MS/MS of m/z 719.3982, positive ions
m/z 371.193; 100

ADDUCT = [2M+Na]+
FORMULA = C19H28N2O4
PRECURSOR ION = C38H56N4NaO8+
INSTRUMENT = Bruker timsTOF Pro 2
COLLISION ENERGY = 20/40/60 eV combined
CCS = 287.1
